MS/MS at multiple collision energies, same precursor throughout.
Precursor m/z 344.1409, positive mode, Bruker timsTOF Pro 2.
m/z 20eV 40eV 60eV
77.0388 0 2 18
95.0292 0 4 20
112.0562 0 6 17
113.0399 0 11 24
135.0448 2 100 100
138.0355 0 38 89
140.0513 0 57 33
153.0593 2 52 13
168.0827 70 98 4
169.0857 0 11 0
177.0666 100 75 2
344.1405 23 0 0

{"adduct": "[M+H]+", "formula": "C18H18FN3O3", "smiles": "CCOc1cc(F)ccc1NCc1nnc(-c2ccccc2OC)o1", "name": "2-ethoxy-4-fluoro-N-{[5-(2-methoxyphenyl)-1,3,4-oxadiazol-2-yl]methyl}aniline"}
